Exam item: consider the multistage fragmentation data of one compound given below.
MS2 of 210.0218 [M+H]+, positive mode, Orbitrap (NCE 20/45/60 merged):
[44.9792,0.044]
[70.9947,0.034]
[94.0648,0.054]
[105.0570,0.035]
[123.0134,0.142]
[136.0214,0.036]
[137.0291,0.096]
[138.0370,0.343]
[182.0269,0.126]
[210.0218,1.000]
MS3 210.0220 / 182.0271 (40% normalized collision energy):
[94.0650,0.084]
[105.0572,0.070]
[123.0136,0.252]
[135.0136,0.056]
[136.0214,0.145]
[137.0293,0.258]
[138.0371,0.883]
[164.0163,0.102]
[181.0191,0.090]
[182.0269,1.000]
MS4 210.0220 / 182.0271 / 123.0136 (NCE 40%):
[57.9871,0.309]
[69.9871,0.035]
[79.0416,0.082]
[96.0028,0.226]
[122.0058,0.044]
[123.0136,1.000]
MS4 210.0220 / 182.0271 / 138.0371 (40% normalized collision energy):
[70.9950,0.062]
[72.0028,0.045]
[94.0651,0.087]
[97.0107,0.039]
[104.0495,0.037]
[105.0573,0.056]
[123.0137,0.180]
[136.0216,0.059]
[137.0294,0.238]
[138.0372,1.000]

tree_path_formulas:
C9H8NO3S+, minus CO gives C8H8NO2S+, minus C2H3O2 gives C6H5NS+
C9H8NO3S+, minus CO gives C8H8NO2S+, minus CO2 gives C7H8NS+
Question: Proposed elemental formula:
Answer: C9H7NO3S
Question: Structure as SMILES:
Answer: Cc1sc(-c2ccco2)nc1C(=O)O
Question: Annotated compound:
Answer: 2-(furan-2-yl)-5-methyl-1,3-thiazole-4-carboxylic acid
